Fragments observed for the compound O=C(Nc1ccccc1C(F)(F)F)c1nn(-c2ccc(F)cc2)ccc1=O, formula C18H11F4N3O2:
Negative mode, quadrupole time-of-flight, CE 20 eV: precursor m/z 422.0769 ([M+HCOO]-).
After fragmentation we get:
376.0720 : 999 C18H10F4N3O2-
162.0372 : 500
189.0479 : 205
Ion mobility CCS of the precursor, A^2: 206.6
